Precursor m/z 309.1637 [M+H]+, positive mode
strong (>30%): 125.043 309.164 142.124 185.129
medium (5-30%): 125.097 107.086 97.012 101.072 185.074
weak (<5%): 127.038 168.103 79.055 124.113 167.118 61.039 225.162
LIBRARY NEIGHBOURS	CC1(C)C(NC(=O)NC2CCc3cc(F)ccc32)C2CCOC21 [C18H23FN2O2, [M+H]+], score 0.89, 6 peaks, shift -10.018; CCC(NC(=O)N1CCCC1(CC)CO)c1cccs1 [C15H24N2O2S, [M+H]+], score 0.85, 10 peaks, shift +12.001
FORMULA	C16H24N2O2S
GROUPS	urea, thiophene
NAME	3-(octahydro-1-benzofuran-4-yl)-1-[1-(thiophen-2-yl)propyl]urea
SMILES	CCC(NC(=O)NC1CCCC2OCCC12)c1cccs1
INSTRUMENT	Bruker timsTOF Pro 2
COLLISION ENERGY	20 eV
CCS	172.4
